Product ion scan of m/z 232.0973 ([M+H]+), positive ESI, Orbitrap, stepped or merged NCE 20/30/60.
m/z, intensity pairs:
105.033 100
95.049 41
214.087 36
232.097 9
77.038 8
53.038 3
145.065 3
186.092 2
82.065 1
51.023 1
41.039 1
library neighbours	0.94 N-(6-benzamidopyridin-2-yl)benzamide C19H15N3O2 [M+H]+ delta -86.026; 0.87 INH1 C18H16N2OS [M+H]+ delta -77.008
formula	C13H13NO3
fragments	214.087 C13H12NO2+, 105.033 C7H5O+, 95.049 C6H7O+, 77.038 C6H5+
groups	carboxylic acid; amide; benzene ring; pyrrolidine
smiles	O=C(c1ccccc1)N1CC2CC1(C(=O)O)C2
